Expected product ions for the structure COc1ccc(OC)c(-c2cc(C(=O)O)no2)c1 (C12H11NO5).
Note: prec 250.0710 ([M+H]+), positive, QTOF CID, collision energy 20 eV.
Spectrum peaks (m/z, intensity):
- DOMINANT (above 30% of base peak): 232.0616 [C12H10NO4+]
- INTERMEDIATE (5-30%): 136.0525 [C8H8O2+] / 204.0666 [C11H10NO3+] / 250.0716 [C12H12NO5+] / 176.0718 [C10H10NO2+] / 165.0556 / 163.0636 [C9H9NO2+] / 161.0473 [C9H7NO2+] / 173.0479 [C10H7NO2+] / 146.0606 [C9H8NO+]
- MINOR (below 5%): 148.0526 / 189.0424 [C10H7NO3+] / 121.0654 [C8H9O+] / 148.0765 [C9H10NO+] / 133.0531 / 108.0577 [C7H8O+] / 191.0587 [C10H9NO3+]
Ion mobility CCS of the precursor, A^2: 153.9
